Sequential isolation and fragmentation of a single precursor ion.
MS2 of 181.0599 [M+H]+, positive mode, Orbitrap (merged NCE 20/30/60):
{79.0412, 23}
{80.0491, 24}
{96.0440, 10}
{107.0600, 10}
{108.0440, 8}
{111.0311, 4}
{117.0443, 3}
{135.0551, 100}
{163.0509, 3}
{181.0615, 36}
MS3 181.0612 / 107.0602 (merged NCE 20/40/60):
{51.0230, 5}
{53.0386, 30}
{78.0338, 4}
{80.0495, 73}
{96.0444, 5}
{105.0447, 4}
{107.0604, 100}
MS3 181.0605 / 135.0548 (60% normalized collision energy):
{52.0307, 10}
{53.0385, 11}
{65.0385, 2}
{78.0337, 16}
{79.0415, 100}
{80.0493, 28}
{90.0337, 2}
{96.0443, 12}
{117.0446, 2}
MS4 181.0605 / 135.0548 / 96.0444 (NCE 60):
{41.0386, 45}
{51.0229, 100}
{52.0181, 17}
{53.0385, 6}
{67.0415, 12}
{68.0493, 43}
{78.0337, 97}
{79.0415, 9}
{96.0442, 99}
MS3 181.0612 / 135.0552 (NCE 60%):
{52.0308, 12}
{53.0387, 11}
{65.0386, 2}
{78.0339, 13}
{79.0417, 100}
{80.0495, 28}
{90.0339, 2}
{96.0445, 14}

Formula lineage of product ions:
C8H9N2O3+, minus C2H2O3 gives C6H7N2+
C8H9N2O3+, minus CH2O2 gives C7H7N2O+, minus C2HN gives C5H6NO+
Question: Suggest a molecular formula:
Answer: C8H8N2O3
Question: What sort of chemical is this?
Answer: Carboxylic acids and derivatives / Amino acids, peptides, and analogues
Question: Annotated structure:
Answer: O=C(O)CNC(=O)c1cccnc1
Question: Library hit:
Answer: Nicotinuric acid
